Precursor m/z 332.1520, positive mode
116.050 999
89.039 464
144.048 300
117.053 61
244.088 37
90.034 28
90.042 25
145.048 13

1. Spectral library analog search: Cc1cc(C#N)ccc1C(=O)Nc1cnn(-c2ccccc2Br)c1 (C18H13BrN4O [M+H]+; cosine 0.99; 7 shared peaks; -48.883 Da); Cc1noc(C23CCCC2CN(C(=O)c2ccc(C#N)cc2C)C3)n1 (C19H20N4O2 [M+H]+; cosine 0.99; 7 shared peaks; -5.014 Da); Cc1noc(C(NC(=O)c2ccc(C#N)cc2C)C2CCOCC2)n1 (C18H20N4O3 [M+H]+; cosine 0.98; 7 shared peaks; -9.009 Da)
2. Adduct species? [M+H]+
3. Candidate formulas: C17H22N3O2P (-0.7 ppm), C19H17N5O (+4.3 ppm), C16H23F2NO2S (+9.0 ppm); 42 CHNOPSFCl formulas within 10 ppm
4. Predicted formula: C19H17N5O
5. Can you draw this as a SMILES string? C(#N)Cc1ccc(C(=O)Nc2ccccc2-c2nc(CC)n[nH]2)cc1
6. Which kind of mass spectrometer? Bruker timsTOF Pro 2
7. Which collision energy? 60 eV
